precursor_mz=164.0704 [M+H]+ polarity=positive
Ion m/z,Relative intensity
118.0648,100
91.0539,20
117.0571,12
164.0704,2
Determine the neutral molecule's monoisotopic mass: 163.0633. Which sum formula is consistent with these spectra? C9H9NO2. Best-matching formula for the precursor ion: C9H10NO2+. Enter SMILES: O=C(O)C1Cc2cccnc2C1. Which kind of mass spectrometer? Orbitrap ID-X. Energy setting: 60% (normalized).
